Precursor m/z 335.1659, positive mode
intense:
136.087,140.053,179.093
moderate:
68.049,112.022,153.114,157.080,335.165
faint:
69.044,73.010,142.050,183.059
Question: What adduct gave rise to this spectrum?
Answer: [M+H]+
Question: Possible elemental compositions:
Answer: C16H24F2O5 (-1.7 ppm), C15H22N6OS (+3.1 ppm), C13H24FN4O3P (+4.8 ppm), C12H26N6OS2 (-7.0 ppm); 42 CHNOPSFCl formulas within 10 ppm
Question: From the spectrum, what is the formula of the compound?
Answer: C15H22N6OS
Question: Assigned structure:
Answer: CCC(NC(=O)NC1CCCn2nc(C)nc21)c1nc(C)cs1
Question: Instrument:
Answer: Bruker timsTOF Pro 2
Question: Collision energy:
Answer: 20/40/60 eV combined
Question: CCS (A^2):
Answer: 178.7
